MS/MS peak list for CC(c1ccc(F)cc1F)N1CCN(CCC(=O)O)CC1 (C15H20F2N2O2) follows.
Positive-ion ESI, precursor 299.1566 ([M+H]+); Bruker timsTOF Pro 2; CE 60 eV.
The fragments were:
mz	Relative intensity	annotation
70.065	5	C4H8N+
75.023	18	C6H3+
95.030	8
99.092	9	C5H11N2+
101.039	100
121.046	42
129.045	6
141.052	21	C8H7F2+
CCS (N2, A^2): 169.0
